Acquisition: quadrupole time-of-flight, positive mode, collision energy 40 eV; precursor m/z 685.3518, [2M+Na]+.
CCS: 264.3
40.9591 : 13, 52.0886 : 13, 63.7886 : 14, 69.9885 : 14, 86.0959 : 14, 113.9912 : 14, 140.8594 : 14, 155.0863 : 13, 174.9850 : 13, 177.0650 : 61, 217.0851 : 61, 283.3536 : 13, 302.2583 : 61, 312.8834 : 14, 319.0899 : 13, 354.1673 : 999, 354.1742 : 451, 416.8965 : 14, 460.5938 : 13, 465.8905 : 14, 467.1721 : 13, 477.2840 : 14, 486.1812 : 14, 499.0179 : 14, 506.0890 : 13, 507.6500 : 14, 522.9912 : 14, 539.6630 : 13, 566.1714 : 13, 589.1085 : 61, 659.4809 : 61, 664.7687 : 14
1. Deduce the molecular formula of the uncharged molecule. C17H22FN5O
2. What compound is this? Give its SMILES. c1(F)cncc(C(C)NC2CCC(=O)N(C)C2c2ccnn2C)c1
